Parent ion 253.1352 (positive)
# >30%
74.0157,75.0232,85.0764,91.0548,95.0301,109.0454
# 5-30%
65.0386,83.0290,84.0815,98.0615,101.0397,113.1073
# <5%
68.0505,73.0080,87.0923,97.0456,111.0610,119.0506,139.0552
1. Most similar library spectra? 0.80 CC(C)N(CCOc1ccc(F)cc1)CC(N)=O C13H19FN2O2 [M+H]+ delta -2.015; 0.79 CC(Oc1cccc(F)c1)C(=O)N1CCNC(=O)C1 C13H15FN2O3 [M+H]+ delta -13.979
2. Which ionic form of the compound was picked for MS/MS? [M+H]+
3. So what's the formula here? C13H17FN2O2
4. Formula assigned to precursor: C13H18FN2O2+
5. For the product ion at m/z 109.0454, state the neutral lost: C6H12N2O2
6. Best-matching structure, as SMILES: CC(Oc1ccccc1F)C(=O)N1CCNCC1
7. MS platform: Bruker timsTOF Pro 2
8. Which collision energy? 60 eV
9. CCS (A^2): 153.0
